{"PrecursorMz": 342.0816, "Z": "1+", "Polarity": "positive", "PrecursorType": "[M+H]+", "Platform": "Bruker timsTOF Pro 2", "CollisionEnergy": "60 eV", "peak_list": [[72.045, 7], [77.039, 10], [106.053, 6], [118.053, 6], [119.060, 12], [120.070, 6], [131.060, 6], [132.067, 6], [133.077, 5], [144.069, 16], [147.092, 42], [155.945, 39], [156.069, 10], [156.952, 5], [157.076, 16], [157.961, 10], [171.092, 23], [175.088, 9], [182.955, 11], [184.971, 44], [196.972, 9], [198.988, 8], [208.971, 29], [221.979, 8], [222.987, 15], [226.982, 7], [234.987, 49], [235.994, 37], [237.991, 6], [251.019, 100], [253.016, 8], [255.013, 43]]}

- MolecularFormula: C14H20BrN3O2
- Enter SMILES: CN(C)C(=O)CC1(O)CCCN(c2cncc(Br)c2)C1
- Any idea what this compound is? 2-[1-(5-bromopyridin-3-yl)-3-hydroxypiperidin-3-yl]-N,N-dimethylacetamide
